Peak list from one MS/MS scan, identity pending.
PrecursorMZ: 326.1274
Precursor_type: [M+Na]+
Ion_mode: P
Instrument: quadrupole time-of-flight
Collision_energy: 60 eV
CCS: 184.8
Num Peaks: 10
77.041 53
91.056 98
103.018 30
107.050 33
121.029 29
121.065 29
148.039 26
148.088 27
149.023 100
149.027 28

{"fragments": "149.023 C6H3N3O2+; 148.039 C8H6NO2+", "formula": "C16H18FN3O2", "smiles": "c1cc(F)cc2c1CCN2C(=O)CCc1nnc(C(C)C)o1", "name": "1-(6-fluoro-2,3-dihydro-1H-indol-1-yl)-3-[5-(propan-2-yl)-1,3,4-oxadiazol-2-yl]propan-1-one"}
